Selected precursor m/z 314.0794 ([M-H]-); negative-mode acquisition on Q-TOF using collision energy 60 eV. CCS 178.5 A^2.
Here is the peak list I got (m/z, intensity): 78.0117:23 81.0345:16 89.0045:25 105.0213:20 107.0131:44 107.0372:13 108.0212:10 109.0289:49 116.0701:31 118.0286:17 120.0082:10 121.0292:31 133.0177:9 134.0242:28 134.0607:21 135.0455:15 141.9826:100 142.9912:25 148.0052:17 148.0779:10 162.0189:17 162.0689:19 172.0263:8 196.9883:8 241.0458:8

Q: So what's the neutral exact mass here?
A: 315.0874
Q: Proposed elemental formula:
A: C14H18ClNO5
Q: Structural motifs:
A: carboxylic acid, amide, phenol, benzene ring, aryl chloride
Q: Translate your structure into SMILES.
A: CCOc1cc(C(=O)NC(C(=O)O)C(C)C)cc(Cl)c1O
